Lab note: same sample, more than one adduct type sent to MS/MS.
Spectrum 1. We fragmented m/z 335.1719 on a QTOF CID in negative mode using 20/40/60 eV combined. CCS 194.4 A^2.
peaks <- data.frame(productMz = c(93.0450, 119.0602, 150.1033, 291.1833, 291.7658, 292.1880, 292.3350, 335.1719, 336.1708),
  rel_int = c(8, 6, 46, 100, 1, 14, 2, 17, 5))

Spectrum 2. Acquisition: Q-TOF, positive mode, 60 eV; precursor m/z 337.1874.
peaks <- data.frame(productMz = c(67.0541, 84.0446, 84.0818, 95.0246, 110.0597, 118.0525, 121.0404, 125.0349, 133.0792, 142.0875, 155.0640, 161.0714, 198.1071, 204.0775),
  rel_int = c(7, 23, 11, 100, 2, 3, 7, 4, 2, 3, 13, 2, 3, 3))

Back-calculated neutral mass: 336.1792 from 335.1719 as [M-H]-; 336.1801 from 337.1874 as [M+H]+.
formula: C16H24N4O4
fragments: from the [M+H]+ precursor, 121.0404 C6H5N2O+; 95.0246 C4H3N2O+; 84.0818 C5H10N+; 84.0446 C4H6NO+; 67.0541 C5H7+
name: 1-{1-[(2R,6S)-2,6-dimethylmorpholine-4-carbonyl]piperidin-4-yl}-1H-pyrazole-3-carboxylic acid
smiles: n1(C2CCN(C(=O)N3CC(C)OC(C)C3)CC2)ccc(C(=O)O)n1
